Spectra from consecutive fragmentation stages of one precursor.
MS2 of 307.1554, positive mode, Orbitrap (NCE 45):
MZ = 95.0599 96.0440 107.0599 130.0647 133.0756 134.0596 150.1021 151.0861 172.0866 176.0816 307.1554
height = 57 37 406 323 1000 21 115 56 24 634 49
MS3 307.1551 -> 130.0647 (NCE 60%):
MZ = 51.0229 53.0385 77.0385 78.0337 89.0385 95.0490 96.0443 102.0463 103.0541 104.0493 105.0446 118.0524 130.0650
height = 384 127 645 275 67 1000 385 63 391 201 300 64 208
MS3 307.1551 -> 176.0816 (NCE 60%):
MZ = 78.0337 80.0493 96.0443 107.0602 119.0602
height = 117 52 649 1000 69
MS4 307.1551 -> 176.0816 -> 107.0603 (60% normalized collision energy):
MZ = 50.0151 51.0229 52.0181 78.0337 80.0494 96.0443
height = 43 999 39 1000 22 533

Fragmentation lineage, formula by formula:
C18H19N4O+ -(C9H11N3O)-> C9H8N+
C18H19N4O+ -(C9H9N)-> C9H10N3O+ -(C3H3NO)-> C6H7N2+
- Precursor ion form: [M+H]+
- Formula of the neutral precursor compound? C18H18N4O
- Molecular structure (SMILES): O=C(Cc1c[nH]c2ccccc12)NC1CN(c2ccccn2)C1
- Identify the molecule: 2-(1H-indol-3-yl)-N-[1-(pyridin-2-yl)azetidin-3-yl]acetamide
